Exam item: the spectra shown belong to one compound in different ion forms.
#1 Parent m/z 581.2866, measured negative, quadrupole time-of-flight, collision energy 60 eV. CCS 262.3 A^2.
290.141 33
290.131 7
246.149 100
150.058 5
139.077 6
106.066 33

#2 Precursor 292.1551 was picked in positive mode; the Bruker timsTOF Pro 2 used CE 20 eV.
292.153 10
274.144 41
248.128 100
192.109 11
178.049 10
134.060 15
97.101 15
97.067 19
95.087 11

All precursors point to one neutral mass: 291.1469 from 581.2866 as [2M-H]-; 291.1478 from 292.1551 as [M+H]+.
FORMULA: C16H21NO4
FRAGMENTS: from the [2M-H]- precursor, 290.141 C16H20NO4-, 246.149 C15H20NO2-, 139.077 C8H11O2-, 106.066 C7H8N-
SMILES: Cc1cc(NC(=O)C2C(C)OC(C)C2C)ccc1C(=O)O
